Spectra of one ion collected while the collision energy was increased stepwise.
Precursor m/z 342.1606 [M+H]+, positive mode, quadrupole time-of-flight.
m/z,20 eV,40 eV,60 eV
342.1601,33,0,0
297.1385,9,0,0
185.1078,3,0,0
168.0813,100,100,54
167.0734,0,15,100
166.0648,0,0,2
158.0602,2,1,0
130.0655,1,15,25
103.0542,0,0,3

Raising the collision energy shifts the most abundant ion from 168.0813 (C12H10N+) to 167.0734 (C12H9N+).
FRAGMENTS	168.0813 C12H10N+; 167.0734 C12H9N+; 130.0655 C9H8N+
FORMULA	C22H19N3O
SMILES	O=C(Cc1c[nH]c2ccccc12)NC(c1ccccc1)c1ccccn1
